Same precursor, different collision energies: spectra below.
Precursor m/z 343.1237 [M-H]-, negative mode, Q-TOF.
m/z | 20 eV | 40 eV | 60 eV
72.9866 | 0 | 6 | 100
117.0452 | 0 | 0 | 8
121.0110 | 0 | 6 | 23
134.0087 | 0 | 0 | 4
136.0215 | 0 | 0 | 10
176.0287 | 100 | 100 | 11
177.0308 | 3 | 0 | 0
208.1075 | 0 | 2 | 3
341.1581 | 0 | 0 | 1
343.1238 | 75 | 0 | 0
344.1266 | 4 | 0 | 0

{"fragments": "176.0287 C8H6N3S-", "formula": "C17H20N4O2S", "name": "3-[1-(oxan-2-yl)cyclopropyl]-1-(5-phenyl-1,3,4-thiadiazol-2-yl)urea", "smiles": "O=C(Nc1nnc(-c2ccccc2)s1)NC1(C2CCCCO2)CC1"}
